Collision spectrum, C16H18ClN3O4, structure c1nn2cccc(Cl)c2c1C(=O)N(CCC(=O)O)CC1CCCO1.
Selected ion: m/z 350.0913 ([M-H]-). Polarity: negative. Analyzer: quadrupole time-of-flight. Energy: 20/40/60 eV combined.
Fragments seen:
350.0922	300	C16H17ClN3O4-
278.0701	999	C13H13ClN3O2-
242.0940	98	C13H12N3O2-
172.0973	90	C8H14NO3-
157.0284	65
151.0067	757	C7H4ClN2-
115.0302	113	C7H3N2-
Collision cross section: 183.7
